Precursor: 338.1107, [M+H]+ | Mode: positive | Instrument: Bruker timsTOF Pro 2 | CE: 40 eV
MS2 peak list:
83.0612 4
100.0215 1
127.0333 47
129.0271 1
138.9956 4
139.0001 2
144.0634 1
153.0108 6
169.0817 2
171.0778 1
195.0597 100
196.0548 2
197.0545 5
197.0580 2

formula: C14H19N5OS2
smiles: CNc1nc(CNC(=O)Nc2nc3c(s2)CC(C)CC3)cs1
